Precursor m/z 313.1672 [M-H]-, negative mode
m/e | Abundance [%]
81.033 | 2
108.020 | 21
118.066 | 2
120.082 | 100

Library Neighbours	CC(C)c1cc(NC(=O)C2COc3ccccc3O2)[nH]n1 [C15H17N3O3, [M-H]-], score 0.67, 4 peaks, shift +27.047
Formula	C17H22N4O2
Smiles	Cc1ccc(NC(=O)Nc2cnn(C3CCOCC3)c2)cc1C
Instrument	Orbitrap ID-X
Collision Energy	60% (normalized)
